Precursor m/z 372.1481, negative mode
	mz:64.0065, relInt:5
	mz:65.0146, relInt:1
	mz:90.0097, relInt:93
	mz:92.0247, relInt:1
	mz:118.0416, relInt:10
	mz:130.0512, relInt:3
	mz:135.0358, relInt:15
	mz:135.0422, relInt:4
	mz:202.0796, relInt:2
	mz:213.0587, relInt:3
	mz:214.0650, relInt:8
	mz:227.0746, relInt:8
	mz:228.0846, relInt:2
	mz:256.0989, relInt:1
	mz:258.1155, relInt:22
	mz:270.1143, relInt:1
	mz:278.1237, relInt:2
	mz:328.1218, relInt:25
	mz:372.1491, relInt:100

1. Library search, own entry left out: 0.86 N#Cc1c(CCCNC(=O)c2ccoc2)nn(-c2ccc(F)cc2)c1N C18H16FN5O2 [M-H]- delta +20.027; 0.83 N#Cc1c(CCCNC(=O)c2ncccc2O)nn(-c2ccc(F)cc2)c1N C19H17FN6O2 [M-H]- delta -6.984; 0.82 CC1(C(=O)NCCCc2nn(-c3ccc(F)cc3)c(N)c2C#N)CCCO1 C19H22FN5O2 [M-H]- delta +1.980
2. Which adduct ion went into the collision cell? [M-H]-
3. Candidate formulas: C18H20FN5O3 (+1.0 ppm), C14H28FNO7S (-4.5 ppm), C18H23N5O2S (-5.0 ppm), C13H27NO11 (-8.1 ppm); 73 CHNOPSFCl formulas within 10 ppm
4. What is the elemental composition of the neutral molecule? C18H20FN5O3
5. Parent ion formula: C18H19FN5O3-
6. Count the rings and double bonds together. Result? 11
7. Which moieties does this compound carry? amide, nitrile, benzene ring, pyrazole, aryl fluoride
8. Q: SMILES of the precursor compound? C1COC(C(=O)NCCCc2nn(-c3ccc(F)cc3)c(N)c2C#N)CO1
9. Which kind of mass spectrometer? Bruker timsTOF Pro 2
10. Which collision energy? 40 eV
11. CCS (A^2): 180.0
